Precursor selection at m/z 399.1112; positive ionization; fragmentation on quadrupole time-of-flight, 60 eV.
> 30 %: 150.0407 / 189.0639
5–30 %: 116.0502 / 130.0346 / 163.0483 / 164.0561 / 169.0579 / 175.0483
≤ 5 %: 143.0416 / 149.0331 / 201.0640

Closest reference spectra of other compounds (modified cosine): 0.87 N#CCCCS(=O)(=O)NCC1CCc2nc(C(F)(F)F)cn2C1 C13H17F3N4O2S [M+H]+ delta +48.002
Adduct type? [M+H]+
Monoisotopic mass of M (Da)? 398.1024
Which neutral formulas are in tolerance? C17H17F3N4O2S (+3.7 ppm), C10H18F4N4O8 (-5.4 ppm), C16H21F3O6S (+7.1 ppm), C15H18N4O9 (-8.7 ppm); 205 CHNOPSFCl formulas within 10 ppm
Molecular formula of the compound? C17H17F3N4O2S
Major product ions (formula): 201.0640 C9H8F3N2+, 189.0639 C8H8F3N2+, 175.0483 C7H6F3N2+, 163.0483 C6H6F3N2+, 143.0416 C6H5F2N2+
Suggested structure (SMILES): N#Cc1cccc(CS(=O)(=O)NCC2CCc3nc(C(F)(F)F)cn3C2)c1
